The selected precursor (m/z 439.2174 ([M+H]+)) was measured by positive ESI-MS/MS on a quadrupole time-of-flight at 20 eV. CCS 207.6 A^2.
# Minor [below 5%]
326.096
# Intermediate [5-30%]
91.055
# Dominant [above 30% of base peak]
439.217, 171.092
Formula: C24H30N4O2S
Precursor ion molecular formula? C24H31N4O2S+
Output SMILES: CN(C1CCCCC1)S(=O)(=O)c1cccc(NCc2nccn2Cc2ccccc2)c1
Putative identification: 3-{[(1-benzyl-1H-imidazol-2-yl)methyl]amino}-N-cyclohexyl-N-methylbenzene-1-sulfonamide
